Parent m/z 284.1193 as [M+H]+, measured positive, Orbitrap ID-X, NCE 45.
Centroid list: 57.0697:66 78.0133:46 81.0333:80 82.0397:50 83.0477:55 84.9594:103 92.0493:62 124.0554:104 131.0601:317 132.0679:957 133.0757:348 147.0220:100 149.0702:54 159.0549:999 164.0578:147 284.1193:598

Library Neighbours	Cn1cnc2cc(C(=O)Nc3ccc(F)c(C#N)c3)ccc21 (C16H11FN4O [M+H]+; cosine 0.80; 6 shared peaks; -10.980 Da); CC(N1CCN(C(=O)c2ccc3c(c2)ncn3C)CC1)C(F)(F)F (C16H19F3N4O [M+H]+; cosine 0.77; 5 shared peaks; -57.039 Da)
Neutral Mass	283.1121
Candidate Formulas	C16H14FN3O (-0.2 ppm), C10H22ClN3O2S (-0.4 ppm), C8H16ClF2N7 (-1.3 ppm), C11H14F5N3 (+4.4 ppm); 9 CHNOPSFCl formulas within 5 ppm
Formula	C16H14FN3O
Smiles	Cc1ccc(F)cc1NC(=O)c1ccc2c(c1)ncn2C
